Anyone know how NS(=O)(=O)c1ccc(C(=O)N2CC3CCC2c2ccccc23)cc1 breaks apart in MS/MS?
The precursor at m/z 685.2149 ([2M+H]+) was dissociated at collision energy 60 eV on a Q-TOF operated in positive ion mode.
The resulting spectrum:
Big peaks [over 30%]: 143.0861 184.0072
Mid-size peaks [5 to 30%]: 128.0625 201.0330
Small peaks [up to 5%]: 213.0328
Collision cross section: 257.1
